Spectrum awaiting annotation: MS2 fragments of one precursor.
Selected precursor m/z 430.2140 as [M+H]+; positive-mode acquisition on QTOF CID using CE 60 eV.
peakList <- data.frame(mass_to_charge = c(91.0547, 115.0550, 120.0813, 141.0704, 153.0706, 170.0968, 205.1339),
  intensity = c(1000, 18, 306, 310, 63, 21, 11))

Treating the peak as [M+H]+ leaves a neutral of 430.2140 - 1.0073 = 429.2067 Da.
111 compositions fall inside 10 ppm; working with C26H27N3O3 (+3.5 ppm; RDBE 15).
Fragment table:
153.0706 C12H9+, loss of C14H19N3O3
141.0704 C11H9+, loss of C15H19N3O3
120.0813 C8H10N+, loss of C18H18N2O3
91.0547 C7H7+, loss of C19H21N3O3; benzyl/tropylium
Candidate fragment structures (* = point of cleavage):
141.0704 *Cc1cccc2ccccc12
120.0813 *CN(*)Cc1ccccc1
91.0547 *Cc1ccccc1
Pretty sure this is CN(C(=O)CNC(=O)Cc1cccc2ccccc12)C1CCN(Cc2ccccc2)C1=O - formula checks out as C26H27N3O3.
Stereoisomers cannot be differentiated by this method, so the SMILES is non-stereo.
